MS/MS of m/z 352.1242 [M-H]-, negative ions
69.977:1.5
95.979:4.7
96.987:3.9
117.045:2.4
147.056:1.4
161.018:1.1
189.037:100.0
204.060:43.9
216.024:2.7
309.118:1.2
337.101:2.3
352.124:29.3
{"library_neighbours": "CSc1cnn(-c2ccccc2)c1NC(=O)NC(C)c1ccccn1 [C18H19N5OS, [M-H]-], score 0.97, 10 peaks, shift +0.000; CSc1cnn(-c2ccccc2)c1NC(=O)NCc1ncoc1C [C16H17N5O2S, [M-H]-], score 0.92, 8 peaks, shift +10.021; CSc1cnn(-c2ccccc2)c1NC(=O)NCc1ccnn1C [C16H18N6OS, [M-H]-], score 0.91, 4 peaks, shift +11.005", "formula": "C18H19N5OS", "fragments": "204.060 C10H10N3S-", "groups": "urea, thioether, benzene ring, pyridine, pyrazole", "smiles": "S(C)c1cnn(-c2ccccc2)c1NC(=O)NCc1cccc(C)n1", "name": "1-[(6-methylpyridin-2-yl)methyl]-3-[4-(methylsulfanyl)-1-phenyl-1H-pyrazol-5-yl]urea", "instrument": "Bruker timsTOF Pro 2", "collision_energy": "stepped 20/40/60 eV", "ccs": "187.4"}
